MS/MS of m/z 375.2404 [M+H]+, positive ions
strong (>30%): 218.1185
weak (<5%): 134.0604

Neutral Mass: 374.2318
Formula: C20H30N4O3
Precursor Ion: C20H31N4O3+
Smiles: CCNC(=O)N1CCN(C(=O)c2ccc(CNC(=O)C(C)(C)C)cc2)CC1
Instrument: Bruker timsTOF Pro 2
Collision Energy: 40 eV
Ccs: 185.6
